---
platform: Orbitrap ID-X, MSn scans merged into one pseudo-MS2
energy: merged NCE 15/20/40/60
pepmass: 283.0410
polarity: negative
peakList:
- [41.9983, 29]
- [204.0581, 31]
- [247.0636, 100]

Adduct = [M+Cl]-
Neutral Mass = 248.0716
Precursor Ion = C13H13Cl2N2O-
Fragments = 247.0636 C13H12ClN2O-, 204.0581 C12H11ClN-, 41.9983 CNO-
Neutral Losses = ClH (hydrogen chloride) to 247.0636
Diagnostic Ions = 41.9983 = cyanate
Formula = C13H13ClN2O
Rdbe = 8
Class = Organoheterocyclic compounds > Indoles and derivatives > Carbazoles
Groups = amide, benzene ring, indole, aryl chloride
Smiles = NC(=O)C1CCCc2c1[nH]c1ccc(Cl)cc21
